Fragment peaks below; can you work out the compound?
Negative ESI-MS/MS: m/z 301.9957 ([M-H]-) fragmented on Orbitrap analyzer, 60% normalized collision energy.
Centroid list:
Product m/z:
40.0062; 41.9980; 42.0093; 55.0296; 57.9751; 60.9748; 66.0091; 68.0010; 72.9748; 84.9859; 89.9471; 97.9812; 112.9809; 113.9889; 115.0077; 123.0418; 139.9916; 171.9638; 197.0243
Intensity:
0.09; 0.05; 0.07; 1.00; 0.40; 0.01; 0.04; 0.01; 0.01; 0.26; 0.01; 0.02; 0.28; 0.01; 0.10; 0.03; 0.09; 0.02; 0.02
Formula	C7H9N7OS3
Smiles	CSc1nnc(NC(=O)CSc2nnnn2C)s1
